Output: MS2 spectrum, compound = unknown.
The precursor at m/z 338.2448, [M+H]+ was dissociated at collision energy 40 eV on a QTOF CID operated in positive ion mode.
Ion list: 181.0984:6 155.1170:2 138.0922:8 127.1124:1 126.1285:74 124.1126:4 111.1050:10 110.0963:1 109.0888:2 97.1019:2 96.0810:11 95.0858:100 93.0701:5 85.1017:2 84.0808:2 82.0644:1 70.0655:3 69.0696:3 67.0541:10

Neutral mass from [M+H]+: 338.2448 - 1.0073 = 337.2375 Da.
Taking C18H31N3O3 from the 16 candidates at 10 ppm (+2.9 ppm error, RDBE 5).
Subformula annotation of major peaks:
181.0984 C9H13N2O2+, loss of C9H19NO
138.0922 C8H12NO+, loss of C10H20N2O2
126.1285 C8H16N+, loss of C10H16N2O3
124.1126 C8H14N+, loss of C10H18N2O3
111.1050 C7H13N+, loss of C11H19N2O3
96.0810 C6H10N+, loss of C12H22N2O3
95.0858 C7H11+, loss of C11H21N3O3
93.0701 C7H9+, loss of C11H23N3O3
67.0541 C5H7+, loss of C13H25N3O3
Interpreted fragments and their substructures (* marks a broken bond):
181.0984 *C(=O)NC(C)Cc1c(C)noc1C
138.0922 *C(C)Cc1c(C)noc1C
126.1285 *N(C)C1CC(*)(C)C1(C)C
124.1126 *N(C)C1CC(*)(C)C1(C)C
This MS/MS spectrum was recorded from COC1(C)CC(N(C)C(=O)NC(C)Cc2c(C)noc2C)C1(C)C, which has the formula C18H31N3O3.
